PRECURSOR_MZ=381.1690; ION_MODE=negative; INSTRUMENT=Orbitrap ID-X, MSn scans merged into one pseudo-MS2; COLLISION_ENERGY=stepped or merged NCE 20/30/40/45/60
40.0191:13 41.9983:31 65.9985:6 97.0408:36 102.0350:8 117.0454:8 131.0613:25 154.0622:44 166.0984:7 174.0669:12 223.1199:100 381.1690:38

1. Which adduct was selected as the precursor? [M-H]-
2. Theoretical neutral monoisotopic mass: 382.1753
3. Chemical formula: C19H22N6O3
4. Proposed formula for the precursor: C19H21N6O3-
5. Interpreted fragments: 223.1199 C10H15N4O2-; 154.0622 C6H8N3O2-; 131.0613 C8H7N2-; 97.0408 C4H5N2O-; 41.9983 CNO-
6. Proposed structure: Cn1c(N2CCC(NC(=O)Cn3cnc4ccccc43)C2)cc(=O)n(C)c1=O
